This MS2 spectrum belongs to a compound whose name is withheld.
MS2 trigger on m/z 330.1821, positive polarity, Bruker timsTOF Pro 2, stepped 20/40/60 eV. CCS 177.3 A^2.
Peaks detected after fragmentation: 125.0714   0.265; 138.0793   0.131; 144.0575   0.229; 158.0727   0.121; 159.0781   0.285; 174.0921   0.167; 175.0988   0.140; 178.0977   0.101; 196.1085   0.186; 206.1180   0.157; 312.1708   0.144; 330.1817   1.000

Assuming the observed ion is [M+H]+, M is 330.1821 - 1.0073 = 329.1748 Da.
With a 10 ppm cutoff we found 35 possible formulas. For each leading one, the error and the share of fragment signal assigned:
C11H23N9OS +0.6 ppm, 79%
C15H24FN3O4 -0.8 ppm, 91%
C18H23N3O3 +2.7 ppm, 100%
C11H20FN9O2 +7.4 ppm, 85%
We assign C18H23N3O3, which fits the MS/MS peaks best (+2.7 ppm; RDBE = 9).
Reading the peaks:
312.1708 C18H22N3O2+, loss of water (H2O)
206.1180 C12H16NO2+, loss of C6H8N2O
196.1085 C9H14N3O2+, loss of C9H10O
175.0988 C11H13NO+, loss of C7H11N2O2
174.0921 C11H12NO+, loss of C7H12N2O2
144.0575 C8H6N3+, loss of C10H18O3
125.0714 C6H9N2O+, loss of C12H15NO2
Fragment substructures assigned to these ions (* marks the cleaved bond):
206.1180 *CN1CC(O)CC1c1cccc(OC)c1
196.1085 *C(O)CN(*)Cc1nc(O)cc(CC)n1
125.0714 *c1nc(O)cc(CC)n1
What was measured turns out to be CCc1cc(O)nc(CN2CC(O)CC2c2cccc(OC)c2)n1, i.e. C18H23N3O3.
